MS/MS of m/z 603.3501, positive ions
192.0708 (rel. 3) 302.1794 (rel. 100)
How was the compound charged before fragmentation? [2M+H]+
What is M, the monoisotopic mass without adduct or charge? 301.1712
Deduce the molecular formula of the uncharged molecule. C15H27NO3S
Which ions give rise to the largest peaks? 302.1794 C15H28NO3S+, 192.0708 C7H14NO3S+
SMILES: C(=O)(CS(=O)(=O)C1CCCC1)NC1CCC(C)CC1C
MS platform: Bruker timsTOF Pro 2
Collision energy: 20 eV
CCS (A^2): 249.3
